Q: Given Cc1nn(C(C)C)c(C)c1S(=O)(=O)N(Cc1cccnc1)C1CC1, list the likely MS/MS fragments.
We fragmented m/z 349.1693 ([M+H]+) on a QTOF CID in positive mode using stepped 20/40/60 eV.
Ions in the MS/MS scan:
mzs = [349.1702, 133.0767, 106.0656, 120.0808, 147.0924, 148.0999, 93.0577, 92.0500, 79.0425, 307.1231];
intensities = [1.00, 0.60, 0.26, 0.13, 0.10, 0.09, 0.09, 0.09, 0.06, 0.04];
assignment = ["C17H25N4O2S+", "C8H9N2+", "C7H8N+", "C8H10N+", "C9H11N2+", "C9H12N2+", "C6H7N+", "C6H6N+", "C5H5N+", "C14H19N4O2S+"]
Ion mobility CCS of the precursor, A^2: 185.1
